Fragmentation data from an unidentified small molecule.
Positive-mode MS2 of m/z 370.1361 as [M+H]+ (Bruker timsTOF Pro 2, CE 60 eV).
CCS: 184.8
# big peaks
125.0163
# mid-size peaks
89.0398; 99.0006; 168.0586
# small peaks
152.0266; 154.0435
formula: C17H24ClN3O2S
smiles: CC(C)(CC#N)CS(=O)(=O)N1CCN(Cc2cccc(Cl)c2)CC1
